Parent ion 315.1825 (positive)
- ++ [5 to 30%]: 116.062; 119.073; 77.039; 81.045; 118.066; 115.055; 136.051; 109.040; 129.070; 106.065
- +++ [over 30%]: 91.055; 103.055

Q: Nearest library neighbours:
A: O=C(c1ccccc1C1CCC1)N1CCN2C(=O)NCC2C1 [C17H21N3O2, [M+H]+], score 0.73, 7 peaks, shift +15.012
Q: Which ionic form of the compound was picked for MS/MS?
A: [M+H]+
Q: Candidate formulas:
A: C17H22N4O2 (+3.0 ppm), C11H24F2N4O4 (-4.3 ppm), C13H28ClFN2O3 (-6.4 ppm), C10H19FN10O (+7.9 ppm); 28 CHNOPSFCl formulas within 10 ppm
Q: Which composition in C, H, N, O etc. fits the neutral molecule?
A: C17H22N4O2
Q: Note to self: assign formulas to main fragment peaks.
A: 119.073 C8H9N+; 118.066 C8H8N+; 116.062 C9H8+; 115.055 C9H7+; 103.055 C8H7+; 91.055 C7H7+; 81.045 C4H5N2+; 77.039 C6H5+
Q: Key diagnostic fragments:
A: 77.039 = phenyl
Q: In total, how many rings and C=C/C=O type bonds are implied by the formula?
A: 9
Q: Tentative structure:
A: COCCn1cc(NC(=O)NCC2(c3ccccc3)CC2)cn1
Q: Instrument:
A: Bruker timsTOF Pro 2
Q: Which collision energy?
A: 60 eV
Q: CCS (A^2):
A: 179.9
